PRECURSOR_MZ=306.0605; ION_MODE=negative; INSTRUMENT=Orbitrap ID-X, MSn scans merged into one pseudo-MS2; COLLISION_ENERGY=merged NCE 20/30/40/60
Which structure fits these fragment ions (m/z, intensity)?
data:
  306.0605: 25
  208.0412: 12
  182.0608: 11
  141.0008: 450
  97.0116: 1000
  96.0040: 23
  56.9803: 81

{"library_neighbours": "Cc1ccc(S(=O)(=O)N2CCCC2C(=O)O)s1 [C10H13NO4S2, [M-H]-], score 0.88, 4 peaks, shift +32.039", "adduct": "[M-H]-", "formula": "C15H14FNO3S", "rdbe": "9", "smiles": "Cc1ccc(C(=O)OCC(=O)Nc2ccc(C)c(F)c2)s1"}
